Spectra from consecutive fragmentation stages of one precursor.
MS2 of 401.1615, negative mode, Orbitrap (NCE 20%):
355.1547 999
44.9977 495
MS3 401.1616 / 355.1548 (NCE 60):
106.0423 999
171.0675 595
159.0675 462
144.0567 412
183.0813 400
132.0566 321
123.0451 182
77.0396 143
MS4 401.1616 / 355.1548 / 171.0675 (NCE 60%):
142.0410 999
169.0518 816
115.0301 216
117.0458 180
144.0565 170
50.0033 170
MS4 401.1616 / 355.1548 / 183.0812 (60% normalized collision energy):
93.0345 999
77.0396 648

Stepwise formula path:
C23H21N4O3-, minus CH2O2 gives C22H19N4O-, minus C13H12O gives C9H7N4-
C23H21N4O3-, minus CH2O2 gives C22H19N4O-, minus C9H8N4 gives C13H11O-
Q: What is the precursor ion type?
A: [M+HCOO]-
Q: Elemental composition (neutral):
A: C22H20N4O
Q: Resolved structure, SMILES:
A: Nc1ccc2ncnc(NCCc3ccc(Oc4ccccc4)cc3)c2c1
